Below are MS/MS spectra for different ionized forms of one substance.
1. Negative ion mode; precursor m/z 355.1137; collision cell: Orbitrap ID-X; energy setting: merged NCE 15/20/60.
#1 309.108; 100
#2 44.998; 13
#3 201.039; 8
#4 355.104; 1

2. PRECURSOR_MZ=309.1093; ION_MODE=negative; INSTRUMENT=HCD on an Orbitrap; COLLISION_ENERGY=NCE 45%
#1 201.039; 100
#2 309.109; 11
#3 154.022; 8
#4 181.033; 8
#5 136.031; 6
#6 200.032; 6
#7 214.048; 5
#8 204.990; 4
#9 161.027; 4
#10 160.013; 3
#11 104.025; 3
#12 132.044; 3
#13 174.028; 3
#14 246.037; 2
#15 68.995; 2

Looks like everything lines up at 310.1155 from 355.1137 as [M+HCOO]-; 310.1166 from 309.1093 as [M-H]- neutral.
formula: C13H13F3N6
fragments: from the [M-H]- precursor, 201.039 C7H4F3N4-, 181.033 C7H3F2N4-, 161.027 C7H2FN4-
smiles: Cn1cc(CCNc2nccn3nc(C(F)(F)F)cc23)cn1
